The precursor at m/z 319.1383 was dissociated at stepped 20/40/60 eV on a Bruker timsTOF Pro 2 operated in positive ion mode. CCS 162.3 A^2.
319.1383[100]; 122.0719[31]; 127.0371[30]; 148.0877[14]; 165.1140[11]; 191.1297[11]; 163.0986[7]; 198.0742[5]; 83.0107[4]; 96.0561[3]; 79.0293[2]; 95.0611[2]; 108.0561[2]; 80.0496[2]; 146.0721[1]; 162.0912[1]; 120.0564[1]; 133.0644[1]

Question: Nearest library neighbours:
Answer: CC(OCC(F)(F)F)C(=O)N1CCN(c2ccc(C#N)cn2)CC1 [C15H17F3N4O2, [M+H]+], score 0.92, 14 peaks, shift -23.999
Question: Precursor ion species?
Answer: [M+H]+
Question: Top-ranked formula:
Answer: C13H17F3N4O2
Question: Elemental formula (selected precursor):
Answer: C13H18F3N4O2+
Question: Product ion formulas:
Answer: 198.0742 C7H11F3NO2+, 165.1140 C8H13N4+, 127.0371 C4H6F3O+
Question: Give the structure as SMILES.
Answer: CC(OCC(F)(F)F)C(=O)N1CCN(c2ncccn2)CC1
